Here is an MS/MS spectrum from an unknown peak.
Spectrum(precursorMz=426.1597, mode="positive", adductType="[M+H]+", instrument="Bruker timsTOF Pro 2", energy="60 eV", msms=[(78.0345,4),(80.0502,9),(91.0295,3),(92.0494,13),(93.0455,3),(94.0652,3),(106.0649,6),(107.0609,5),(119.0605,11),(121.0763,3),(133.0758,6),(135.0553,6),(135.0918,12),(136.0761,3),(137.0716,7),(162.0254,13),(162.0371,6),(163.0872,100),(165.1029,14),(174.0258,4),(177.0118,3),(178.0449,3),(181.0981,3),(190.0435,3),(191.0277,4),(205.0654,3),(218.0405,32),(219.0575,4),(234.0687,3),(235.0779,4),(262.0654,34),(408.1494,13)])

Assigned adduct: [M+H]+. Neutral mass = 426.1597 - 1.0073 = 425.1524 Da.
173 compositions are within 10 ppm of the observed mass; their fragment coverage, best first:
C21H23N5O3S +0.6 ppm, 100%
C18H24FN5O4S -2.1 ppm, 100%
C16H26F2N3O6P -0.7 ppm, 96%
C17H26ClF2N3O5 -1.1 ppm, 96%
C19H17F2N9O 0.0 ppm, 93%
Equal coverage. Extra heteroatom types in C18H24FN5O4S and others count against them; C21H23N5O3S stands (+0.6 ppm, RDBE 13).
Given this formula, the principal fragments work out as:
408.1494 C21H22N5O2S+, loss of water (H2O)
218.0405 C10H8N3OS+, loss of C11H16N2O2
165.1029 C9H13N2O+, loss of C12H11N3O2S
163.0872 C9H11N2O+, loss of C12H13N3O2S
162.0254 C8H6N2S+, loss of C13H18N3O3
Substructures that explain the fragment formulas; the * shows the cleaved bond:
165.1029 *c1cc(N2CCOCC2)ccn1
163.0872 *c1cc(N2CCOCC2)ccn1
ID: O=C(Nc1ccc2nc(N3CCOCC3)sc2c1)c1cc(N2CCOCC2)ccn1  FORMULA: C21H23N5O3S
